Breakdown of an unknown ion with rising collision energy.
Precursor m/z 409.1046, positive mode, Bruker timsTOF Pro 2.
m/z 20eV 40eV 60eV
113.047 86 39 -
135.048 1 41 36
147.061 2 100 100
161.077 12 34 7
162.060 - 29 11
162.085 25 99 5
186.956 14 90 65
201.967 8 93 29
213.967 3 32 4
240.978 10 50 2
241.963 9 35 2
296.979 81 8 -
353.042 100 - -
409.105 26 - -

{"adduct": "[M+H]+", "formula": "C18H22BrFN4O", "smiles": "CC(C)(C)n1cc(C(=O)NC(CC2CC2)c2cc(F)cc(Br)c2)nn1"}
